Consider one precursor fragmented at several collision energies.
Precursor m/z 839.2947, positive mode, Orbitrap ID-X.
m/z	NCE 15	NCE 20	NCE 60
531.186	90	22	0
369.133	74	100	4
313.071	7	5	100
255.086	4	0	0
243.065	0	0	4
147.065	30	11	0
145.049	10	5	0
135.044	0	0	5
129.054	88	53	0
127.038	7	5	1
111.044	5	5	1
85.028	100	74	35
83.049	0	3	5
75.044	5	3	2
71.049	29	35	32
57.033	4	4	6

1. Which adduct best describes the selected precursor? [M+H]+
2. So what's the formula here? C39H50O20
3. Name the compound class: Flavonoids / Flavonoid glycosides
4. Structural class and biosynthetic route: Shikimates and Phenylpropanoids > Flavonoids > Flavonols
5. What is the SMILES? COc1ccc(-c2oc3c(CC=C(C)C)c(OC4OC(CO)C(O)C(O)C4O)cc(O)c3c(=O)c2OC2OC(C)C(O)C(O)C2OC2OC(CO)C(O)C(O)C2O)cc1
6. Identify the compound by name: Epimedin A
